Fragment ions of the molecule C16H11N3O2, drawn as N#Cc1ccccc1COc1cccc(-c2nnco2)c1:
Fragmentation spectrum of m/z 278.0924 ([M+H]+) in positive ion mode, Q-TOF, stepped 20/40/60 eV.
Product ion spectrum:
x = { 89.0388, 92.0260, 116.0498, 134.0479, 152.0623, 162.0428, 180.0806, 278.0929 };
relInt = { 24, 8, 100, 9, 2, 4, 3, 43 };
assignment = ["C7H5+", "", "C8H6N+", "C7H6N2O+", "C12H8+", "C8H6N2O2+", "C13H10N+", "C16H12N3O2+"]
Collision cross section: 156.5
